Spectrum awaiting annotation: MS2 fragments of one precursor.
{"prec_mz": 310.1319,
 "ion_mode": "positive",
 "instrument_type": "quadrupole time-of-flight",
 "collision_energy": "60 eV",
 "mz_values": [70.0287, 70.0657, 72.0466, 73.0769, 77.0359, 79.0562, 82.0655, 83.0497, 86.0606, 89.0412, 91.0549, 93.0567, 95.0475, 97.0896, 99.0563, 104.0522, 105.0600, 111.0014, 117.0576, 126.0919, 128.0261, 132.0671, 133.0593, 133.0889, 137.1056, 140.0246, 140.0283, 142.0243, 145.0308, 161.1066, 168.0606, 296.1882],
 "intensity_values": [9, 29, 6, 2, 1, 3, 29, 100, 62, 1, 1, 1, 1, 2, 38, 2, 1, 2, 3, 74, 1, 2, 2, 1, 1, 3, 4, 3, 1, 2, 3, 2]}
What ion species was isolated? [M+H]+. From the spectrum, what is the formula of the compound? C15H20ClN3O2. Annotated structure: CC1(C)CC(=O)NCCN1CC(=O)Nc1ccc(Cl)cc1.
